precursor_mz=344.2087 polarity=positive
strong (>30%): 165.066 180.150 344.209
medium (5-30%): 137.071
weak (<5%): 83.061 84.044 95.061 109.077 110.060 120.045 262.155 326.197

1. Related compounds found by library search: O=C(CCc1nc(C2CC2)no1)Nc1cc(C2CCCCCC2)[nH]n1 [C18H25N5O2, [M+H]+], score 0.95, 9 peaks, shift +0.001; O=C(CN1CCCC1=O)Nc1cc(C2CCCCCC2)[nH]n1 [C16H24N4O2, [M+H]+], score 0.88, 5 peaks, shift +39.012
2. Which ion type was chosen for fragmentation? [M+H]+
3. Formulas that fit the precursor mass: C18H25N5O2 (+1.7 ppm), C13H25F4N5O (+5.5 ppm), C10H30ClN9S (-5.6 ppm), C15H31F2NO3S (+6.3 ppm), C11H30FN7S2 (+7.6 ppm); 29 CHNOPSFCl formulas within 10 ppm
4. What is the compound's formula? C18H25N5O2
5. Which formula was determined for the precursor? C18H26N5O2+
6. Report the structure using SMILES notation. C1CCCC(Cc2cc(NC(=O)CCc3nc(C4CC4)no3)[nH]n2)C1
7. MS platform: Bruker timsTOF Pro 2
8. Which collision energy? 20 eV
9. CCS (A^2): 191.8
